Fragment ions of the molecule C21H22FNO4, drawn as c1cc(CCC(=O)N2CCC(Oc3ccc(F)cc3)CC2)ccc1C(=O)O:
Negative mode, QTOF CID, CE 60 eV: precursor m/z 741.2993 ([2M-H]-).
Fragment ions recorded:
111.0250 : 0.67 <C6H4FO->
148.0763 : 0.04 <C9H10NO->
258.1140 : 0.07 <C15H16NO3->
370.1466 : 1.00 <C21H21FNO4->
Collision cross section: 268.9
